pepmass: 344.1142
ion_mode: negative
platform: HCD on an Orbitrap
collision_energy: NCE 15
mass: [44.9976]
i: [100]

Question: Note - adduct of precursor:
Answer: [M+HCOO]-
Question: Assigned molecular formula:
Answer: C17H17NO4
Question: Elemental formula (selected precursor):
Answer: C18H18NO6-
Question: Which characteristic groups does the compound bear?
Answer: alcohol, aniline nitrogen, benzene ring
Question: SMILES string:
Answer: OC1COCC(N2c3ccccc3Oc3ccccc32)C1O
